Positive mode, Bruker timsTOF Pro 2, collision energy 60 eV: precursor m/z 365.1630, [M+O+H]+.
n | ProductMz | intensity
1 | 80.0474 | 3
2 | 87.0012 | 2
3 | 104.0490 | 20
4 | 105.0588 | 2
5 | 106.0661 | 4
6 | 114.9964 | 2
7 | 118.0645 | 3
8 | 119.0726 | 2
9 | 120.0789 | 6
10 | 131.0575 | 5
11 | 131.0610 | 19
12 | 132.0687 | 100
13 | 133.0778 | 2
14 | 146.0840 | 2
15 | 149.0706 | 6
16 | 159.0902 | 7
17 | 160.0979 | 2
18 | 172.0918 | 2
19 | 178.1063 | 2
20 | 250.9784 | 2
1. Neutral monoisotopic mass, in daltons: 348.1620
2. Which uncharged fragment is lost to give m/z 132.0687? C9H17N2O3S
3. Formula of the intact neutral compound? C17H24N4O2S
4. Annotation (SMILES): CC(C)N1Cc2cccc(NS(=O)(=O)c3cn(C(C)C)cn3)c2C1
